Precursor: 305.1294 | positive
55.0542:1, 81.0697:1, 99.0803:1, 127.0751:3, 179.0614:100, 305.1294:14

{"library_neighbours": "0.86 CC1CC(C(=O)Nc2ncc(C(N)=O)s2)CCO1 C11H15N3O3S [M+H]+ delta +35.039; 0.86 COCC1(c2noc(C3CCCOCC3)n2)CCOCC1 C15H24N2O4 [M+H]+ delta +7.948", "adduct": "[M+H]+", "formula": "C16H17FN2O3", "fragments": "179.0614 C9H8FN2O+; 127.0751 C7H11O2+", "smiles": "CC1CC(C(=O)Nc2nc(-c3ccccc3F)co2)CCO1", "instrument": "Orbitrap ID-X", "collision_energy": "20% (normalized)"}
